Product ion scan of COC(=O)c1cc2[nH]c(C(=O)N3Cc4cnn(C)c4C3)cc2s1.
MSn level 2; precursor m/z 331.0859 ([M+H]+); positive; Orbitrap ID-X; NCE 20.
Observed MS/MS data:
strong (>30%): 208.0061 [C9H6NO3S+] 150.0658 [C7H8N3O+] 124.0866 [C6H10N3+]
medium (5-30%): 331.0859 [C15H15N4O3S+] 288.0800 256.0541 [C13H10N3OS+] 95.0600 [C5H7N2+]
weak (<5%): 125.0705
